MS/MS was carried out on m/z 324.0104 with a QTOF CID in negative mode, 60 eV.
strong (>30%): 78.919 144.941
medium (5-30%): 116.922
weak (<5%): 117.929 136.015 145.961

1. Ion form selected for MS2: [M-H]-
2. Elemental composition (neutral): C11H12BrN5O2
3. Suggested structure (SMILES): CCn1ncc(Br)c1C(=O)Nc1ncncc1OC
